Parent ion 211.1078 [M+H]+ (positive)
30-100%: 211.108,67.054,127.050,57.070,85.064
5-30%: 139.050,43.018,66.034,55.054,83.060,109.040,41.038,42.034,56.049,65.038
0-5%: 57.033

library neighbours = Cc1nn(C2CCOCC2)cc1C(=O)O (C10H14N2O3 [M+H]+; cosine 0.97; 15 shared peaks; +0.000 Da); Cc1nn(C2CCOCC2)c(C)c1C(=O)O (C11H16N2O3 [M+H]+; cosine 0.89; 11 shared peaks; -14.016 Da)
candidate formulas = C10H14N2O3 (+0.4 ppm), C8H16F2N2S (+1.4 ppm), C5H15ClN6O (+4.5 ppm)
formula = C10H14N2O3
diagnostic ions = 57.070 = butyl cation
rdbe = 5
smiles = Cc1c(C(=O)O)cnn1C1CCOCC1
instrument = Orbitrap ID-X, MSn scans merged into one pseudo-MS2
collision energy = NCE 20/30/40/60 merged
